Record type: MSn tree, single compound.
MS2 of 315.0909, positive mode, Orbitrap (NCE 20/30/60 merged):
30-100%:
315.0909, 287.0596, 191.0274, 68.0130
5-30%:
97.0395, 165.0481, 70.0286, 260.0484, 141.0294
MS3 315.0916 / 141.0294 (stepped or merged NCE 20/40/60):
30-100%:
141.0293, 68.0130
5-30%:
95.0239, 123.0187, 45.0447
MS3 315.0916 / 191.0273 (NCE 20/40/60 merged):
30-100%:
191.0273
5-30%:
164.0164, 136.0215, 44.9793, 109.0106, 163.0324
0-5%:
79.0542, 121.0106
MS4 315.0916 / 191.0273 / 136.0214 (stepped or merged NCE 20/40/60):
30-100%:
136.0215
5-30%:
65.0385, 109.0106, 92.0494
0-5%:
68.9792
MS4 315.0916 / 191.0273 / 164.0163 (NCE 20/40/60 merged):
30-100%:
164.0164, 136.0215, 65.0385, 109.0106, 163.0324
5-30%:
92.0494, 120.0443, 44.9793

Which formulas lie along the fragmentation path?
C15H15N4O2S+, minus C6H8N2O gives C9H7N2OS+, minus C2HNO gives C7H6NS+
C15H15N4O2S+, minus C6H8N2O gives C9H7N2OS+, minus CHN gives C8H6NOS+
Q: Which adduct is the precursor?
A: [M+H]+
Q: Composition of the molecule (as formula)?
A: C15H14N4O2S
Q: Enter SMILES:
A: CCOc1cc(C(=O)Nc2nc3c(C)cccc3s2)ncn1
